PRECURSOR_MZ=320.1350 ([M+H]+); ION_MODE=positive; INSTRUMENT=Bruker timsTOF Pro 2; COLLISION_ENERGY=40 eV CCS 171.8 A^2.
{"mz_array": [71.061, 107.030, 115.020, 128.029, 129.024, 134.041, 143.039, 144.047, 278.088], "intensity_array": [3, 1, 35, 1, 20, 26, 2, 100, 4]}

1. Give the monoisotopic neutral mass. 319.1267
2. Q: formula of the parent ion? C15H19FN5S+
3. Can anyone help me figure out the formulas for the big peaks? 278.088 C12H13FN5S+; 144.047 C4H8N4S+; 134.041 C8H5FN+
4. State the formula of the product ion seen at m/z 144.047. C4H8N4S+
5. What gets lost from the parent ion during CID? C3H6 (propene) to 278.088
6. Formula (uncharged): C15H18FN5S
7. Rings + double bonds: 9
8. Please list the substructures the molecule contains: aniline nitrogen, nitrile, thioether, benzene ring, aryl fluoride
9. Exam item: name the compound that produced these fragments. 3-({[5-(dimethylamino)-4-(propan-2-yl)-4H-1,2,4-triazol-3-yl]sulfanyl}methyl)-4-fluorobenzonitrile
10. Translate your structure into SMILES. CC(C)n1c(SCc2cc(C#N)ccc2F)nnc1N(C)C
